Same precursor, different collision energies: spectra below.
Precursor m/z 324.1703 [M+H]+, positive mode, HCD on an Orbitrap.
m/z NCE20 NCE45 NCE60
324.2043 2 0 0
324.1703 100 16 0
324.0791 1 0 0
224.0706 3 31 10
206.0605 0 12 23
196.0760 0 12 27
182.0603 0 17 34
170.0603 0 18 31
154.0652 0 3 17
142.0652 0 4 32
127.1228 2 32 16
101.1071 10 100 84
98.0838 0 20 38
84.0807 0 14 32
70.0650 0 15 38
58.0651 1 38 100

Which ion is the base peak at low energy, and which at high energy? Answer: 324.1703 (C19H22N3O2+) and 58.0651 (C3H8N+), respectively.
Question: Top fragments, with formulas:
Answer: 224.0706 C14H10NO2+, 206.0605 C14H8NO+, 196.0760 C13H10NO+, 182.0603 C12H8NO+, 170.0603 C11H8NO+, 154.0652 C11H8N+, 142.0652 C10H8N+, 127.1228 C7H15N2+
Question: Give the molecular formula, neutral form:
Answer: C19H21N3O2
Question: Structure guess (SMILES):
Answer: C1CN(C)CCN1C1CC(=O)N(c2cccc3ccccc23)C1=O
